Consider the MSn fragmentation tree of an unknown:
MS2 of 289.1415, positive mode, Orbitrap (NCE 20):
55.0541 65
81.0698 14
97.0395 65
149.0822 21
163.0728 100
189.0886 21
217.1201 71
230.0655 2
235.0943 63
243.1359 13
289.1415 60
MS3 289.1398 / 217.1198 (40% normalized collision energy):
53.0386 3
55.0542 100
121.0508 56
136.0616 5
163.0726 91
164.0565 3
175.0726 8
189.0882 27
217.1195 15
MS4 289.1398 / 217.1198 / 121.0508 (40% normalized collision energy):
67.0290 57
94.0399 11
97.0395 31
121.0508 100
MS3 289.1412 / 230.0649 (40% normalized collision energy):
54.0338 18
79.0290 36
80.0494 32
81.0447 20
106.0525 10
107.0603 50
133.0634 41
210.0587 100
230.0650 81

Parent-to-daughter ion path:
C13H17N6O2+, minus C3H4O2 gives C10H13N6+, minus C5H8N2 gives C5H5N4+
Adduct	[M+H]+
Formula	C13H16N6O2
Smiles	CC(OCC1CC1)C(=O)Nc1ncnn1-c1ncccn1
